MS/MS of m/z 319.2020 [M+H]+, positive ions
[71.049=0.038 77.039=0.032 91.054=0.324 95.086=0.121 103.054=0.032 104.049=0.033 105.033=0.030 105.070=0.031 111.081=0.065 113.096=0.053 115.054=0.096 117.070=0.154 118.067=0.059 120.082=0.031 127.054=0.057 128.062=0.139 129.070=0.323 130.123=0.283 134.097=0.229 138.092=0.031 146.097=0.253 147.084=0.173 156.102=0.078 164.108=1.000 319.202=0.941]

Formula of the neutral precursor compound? C18H26N2O3
Which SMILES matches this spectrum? O=C(NCCC1CCCCO1)NC1CCOC1c1ccccc1
State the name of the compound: 1-[2-(oxan-2-yl)ethyl]-3-(2-phenyloxolan-3-yl)urea
MS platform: Bruker timsTOF Pro 2
CE: 20/40/60 eV combined
Collision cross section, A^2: 174.6
